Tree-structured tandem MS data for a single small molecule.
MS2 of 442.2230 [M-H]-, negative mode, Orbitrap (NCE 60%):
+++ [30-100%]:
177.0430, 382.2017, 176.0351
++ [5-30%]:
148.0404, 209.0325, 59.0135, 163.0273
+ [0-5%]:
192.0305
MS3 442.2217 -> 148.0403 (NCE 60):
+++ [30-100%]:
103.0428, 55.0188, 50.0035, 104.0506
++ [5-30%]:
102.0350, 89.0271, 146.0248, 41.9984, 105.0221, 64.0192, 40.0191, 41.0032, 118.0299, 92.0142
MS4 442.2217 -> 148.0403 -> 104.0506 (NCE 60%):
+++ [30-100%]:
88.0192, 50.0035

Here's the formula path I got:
C25H32NO6- -(C17H26O4)-> C8H6NO2- -(CO2)-> C7H6N-
MolecularFormula: C25H33NO6
Compound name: Chartarlactam K
Inferred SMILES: CC(=O)OC1C(O)CC2(C)C(CCC(C)C23Cc2c(O)cc4c(c2O3)CNC4=O)C1(C)C
Which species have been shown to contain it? Stachybotrys chartarum
